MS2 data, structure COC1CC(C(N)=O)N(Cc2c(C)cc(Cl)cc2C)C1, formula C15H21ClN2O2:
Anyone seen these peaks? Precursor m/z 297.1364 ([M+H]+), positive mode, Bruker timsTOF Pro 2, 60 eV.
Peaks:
153.047:999 138.024:71 125.016:227 117.071:521 115.055:729 103.055:92 102.047:45 91.055:493 89.040:43
